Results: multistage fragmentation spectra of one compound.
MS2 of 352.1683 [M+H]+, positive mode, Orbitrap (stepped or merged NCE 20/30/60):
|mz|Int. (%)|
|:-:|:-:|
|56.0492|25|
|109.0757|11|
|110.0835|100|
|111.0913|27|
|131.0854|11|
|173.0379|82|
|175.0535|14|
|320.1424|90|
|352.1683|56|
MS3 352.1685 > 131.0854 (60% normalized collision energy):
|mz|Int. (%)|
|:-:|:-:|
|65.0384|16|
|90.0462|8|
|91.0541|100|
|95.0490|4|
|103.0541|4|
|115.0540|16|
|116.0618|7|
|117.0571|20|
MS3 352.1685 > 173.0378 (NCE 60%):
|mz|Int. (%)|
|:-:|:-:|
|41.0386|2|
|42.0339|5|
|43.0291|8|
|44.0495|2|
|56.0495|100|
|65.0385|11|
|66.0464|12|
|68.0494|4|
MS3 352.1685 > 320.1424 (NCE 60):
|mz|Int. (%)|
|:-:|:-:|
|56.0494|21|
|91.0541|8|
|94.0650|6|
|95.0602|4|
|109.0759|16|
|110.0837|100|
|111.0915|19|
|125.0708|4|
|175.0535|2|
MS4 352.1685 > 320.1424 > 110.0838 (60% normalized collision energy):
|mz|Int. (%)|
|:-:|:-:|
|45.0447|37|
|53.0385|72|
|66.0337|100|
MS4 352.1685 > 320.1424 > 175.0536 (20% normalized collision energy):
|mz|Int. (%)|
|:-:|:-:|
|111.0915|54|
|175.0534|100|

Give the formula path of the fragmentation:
C17H26N3O3S+ -(C7H15N3O3S)-> C10H11+
C17H26N3O3S+ -(C11H17NO)-> C6H9N2O2S+
C17H26N3O3S+ -(CH4O)-> C16H22N3O2S+ -(C10H12NO2S)-> C6H10N2+
C17H26N3O3S+ -(CH4O)-> C16H22N3O2S+ -(C10H11N)-> C6H11N2O2S+
Which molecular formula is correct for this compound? C17H25N3O3S
Annotated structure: CCC(CNS(=O)(=O)c1c(C)nn(C)c1C)(OC)c1ccccc1
What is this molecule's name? N-(2-methoxy-2-phenylbutyl)-1,3,5-trimethyl-1H-pyrazole-4-sulfonamide
